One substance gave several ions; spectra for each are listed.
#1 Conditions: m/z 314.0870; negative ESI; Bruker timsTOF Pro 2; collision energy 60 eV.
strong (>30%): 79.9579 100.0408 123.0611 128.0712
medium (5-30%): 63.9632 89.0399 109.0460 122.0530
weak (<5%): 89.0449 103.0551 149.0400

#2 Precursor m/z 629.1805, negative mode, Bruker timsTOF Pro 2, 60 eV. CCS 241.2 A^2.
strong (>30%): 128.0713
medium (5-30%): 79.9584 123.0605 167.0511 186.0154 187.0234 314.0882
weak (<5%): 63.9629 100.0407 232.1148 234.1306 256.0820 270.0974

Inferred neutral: 315.0943 from 314.0870 as [M-H]-, 315.0939 from 629.1805 as [2M-H]-
formula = C14H18FNO4S
fragments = from the [2M-H]- precursor, 270.0974 C13H17FNO2S-, 187.0234 C8H8FO2S-, 128.0713 C6H10NO2-, 100.0407 C4H6NO2-, 79.9584 O3S-
name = 2-[N-cyclobutyl(3-fluoro-4-methylphenyl)methanesulfonamido]acetic acid
smiles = C1CC(N(CC(=O)O)S(=O)(=O)Cc2ccc(C)c(F)c2)C1
